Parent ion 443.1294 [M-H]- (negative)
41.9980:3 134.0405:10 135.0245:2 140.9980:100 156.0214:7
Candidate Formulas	C22H22ClFN4O3 (+0.5 ppm), C14H22FN10O2PS (-0.6 ppm), C18H26ClF4N2O2P (+2.3 ppm), C21H25N4O3PS (-4.1 ppm), C13H27ClFN8O2PS (-4.7 ppm); 139 CHNOPSFCl formulas within 5 ppm
Formula	C22H22ClFN4O3
Precursor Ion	C22H21ClFN4O3-
Rdbe	13
Groups	methoxy; urea; benzene ring; piperidine; aryl fluoride; aryl chloride
Smiles	COc1ccc(Cl)cc1NC(=O)N1CCCC(c2nnc(Cc3ccc(F)cc3)o2)C1
Instrument	Orbitrap ID-X
Collision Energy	60% (normalized)
